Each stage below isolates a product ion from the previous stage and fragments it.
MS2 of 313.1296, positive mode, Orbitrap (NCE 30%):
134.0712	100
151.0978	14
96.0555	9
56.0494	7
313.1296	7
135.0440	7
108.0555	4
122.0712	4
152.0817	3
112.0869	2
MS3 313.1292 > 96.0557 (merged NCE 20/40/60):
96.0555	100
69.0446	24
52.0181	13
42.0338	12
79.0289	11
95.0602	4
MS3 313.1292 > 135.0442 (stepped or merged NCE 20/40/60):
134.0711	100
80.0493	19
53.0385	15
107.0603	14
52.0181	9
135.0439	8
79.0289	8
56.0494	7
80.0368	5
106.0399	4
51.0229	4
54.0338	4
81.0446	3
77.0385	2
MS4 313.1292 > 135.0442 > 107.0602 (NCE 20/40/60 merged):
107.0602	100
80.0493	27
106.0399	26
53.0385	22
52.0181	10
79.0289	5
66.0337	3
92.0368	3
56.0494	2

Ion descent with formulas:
C16H17N4O3+ -(C12H11NO3)-> C4H6N3+
C16H17N4O3+ -(C8H10N4O)-> C8H7O2+
- What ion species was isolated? [M+H]+
- Based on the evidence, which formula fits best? C16H16N4O3
- Which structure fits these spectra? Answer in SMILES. O=C(Cc1ccc2c(c1)OCO2)N1CC(Nc2ccncn2)C1
